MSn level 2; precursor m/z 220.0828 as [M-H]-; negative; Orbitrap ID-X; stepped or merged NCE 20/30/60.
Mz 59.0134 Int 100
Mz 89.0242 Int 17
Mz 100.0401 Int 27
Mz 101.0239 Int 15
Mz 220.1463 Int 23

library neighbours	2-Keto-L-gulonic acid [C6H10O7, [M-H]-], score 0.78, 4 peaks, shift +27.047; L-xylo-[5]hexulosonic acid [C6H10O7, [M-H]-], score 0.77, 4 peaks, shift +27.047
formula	C8H15NO6
class	Carbohydrates and carbohydrate conjugates
smiles	CC(=O)NC1C(O)OC(CO)C(O)C1O
reported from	Homo sapiens, Escherichia coli and 1 more
